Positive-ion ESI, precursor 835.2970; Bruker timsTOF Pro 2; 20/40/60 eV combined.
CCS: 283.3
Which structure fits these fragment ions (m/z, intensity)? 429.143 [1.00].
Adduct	[2M+Na]+
Neutral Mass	406.1529
Formula	C23H22N2O5
Fragments	429.143 C23H22N2NaO5+
